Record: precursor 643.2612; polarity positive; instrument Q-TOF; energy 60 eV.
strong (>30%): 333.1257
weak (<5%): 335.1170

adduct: [2M+Na]+
formula: C15H22N2O3S
precursor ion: C30H44N4NaO6S2+
rdbe: 6
